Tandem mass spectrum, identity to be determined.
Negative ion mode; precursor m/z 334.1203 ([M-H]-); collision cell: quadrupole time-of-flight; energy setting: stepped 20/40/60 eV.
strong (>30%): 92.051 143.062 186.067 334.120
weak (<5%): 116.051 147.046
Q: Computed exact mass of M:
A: 335.1270
Q: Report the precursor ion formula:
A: C19H16N3O3-
Q: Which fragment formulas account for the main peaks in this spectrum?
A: 186.067 C10H8N3O-, 143.062 C9H7N2-, 116.051 C8H6N-
Q: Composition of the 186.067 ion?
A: C10H8N3O-
Q: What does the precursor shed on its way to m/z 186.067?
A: C9H8O2
Q: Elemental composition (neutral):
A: C19H17N3O3
Q: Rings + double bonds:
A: 13
Q: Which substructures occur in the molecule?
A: carboxylic acid; amide; benzene ring; pyrazole
Q: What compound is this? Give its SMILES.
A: O=C(O)CC(NC(=O)c1ccn(-c2ccccc2)n1)c1ccccc1
